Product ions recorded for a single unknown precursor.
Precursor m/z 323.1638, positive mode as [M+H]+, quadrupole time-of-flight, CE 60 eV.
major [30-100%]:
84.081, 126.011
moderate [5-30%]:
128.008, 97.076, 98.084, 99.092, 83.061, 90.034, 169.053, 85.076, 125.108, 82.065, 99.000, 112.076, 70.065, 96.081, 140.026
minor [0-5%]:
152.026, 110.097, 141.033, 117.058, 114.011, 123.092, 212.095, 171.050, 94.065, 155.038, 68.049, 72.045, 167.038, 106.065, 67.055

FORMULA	C16H23ClN4O
SMILES	c1nc(CN2CCN(C3CCCCNC3=O)CC2)ccc1Cl
